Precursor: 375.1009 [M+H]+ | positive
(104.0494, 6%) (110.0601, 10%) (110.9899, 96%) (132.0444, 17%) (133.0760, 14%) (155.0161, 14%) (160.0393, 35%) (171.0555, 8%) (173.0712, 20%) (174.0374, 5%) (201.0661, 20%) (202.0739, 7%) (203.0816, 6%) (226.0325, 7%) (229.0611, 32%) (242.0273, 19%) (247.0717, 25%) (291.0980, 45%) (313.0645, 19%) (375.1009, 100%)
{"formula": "C18H18N2O5S", "smiles": "O=C(C1=C(O)C(=O)N(CCOCCO)C1c1ccccn1)c1cccs1", "instrument": "Orbitrap ID-X", "collision_energy": "stepped or merged NCE 20/30/60"}
